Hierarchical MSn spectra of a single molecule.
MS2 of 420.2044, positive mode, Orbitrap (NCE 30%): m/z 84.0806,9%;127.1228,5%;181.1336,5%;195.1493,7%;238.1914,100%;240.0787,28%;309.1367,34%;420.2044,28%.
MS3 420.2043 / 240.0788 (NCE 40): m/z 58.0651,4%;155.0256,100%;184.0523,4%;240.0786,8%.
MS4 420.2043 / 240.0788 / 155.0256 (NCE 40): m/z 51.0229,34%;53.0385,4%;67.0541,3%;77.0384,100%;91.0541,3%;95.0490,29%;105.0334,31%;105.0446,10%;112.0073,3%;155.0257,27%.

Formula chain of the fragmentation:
C22H31ClN3O3+, minus C10H16N2O gives C12H15ClNO2+, minus C4H7NO gives C8H8ClO+
1. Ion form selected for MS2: [M+H]+
2. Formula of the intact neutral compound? C22H30ClN3O3
3. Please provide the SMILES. COc1ccc(CC(=O)N2CCCN(C3CCN(CC4CC4)C3=O)CC2)cc1Cl
4. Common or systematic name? 3-{4-[2-(3-CHLORO-4-METHOXYPHENYL)ACETYL]-1,4-DIAZEPAN-1-YL}-1-(CYCLOPROPYLMETHYL)PYRROLIDIN-2-ONE
